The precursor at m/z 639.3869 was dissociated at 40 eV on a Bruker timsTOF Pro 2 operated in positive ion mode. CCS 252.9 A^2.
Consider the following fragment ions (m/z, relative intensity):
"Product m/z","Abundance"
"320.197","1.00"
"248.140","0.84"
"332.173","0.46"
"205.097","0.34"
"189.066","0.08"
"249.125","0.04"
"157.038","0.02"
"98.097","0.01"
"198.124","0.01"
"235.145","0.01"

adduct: [2M+H]+
formula: C17H25N3O3
fragments: 320.197 C17H26N3O3+; 249.125 C13H17N2O3+; 248.140 C13H18N3O2+; 205.097 C11H13N2O2+; 189.066 C10H9N2O2+
name: 1-[3-(3,3-dimethylmorpholine-4-carbonyl)phenyl]-3-(propan-2-yl)urea
smiles: CC(C)NC(=O)Nc1cccc(C(=O)N2CCOCC2(C)C)c1
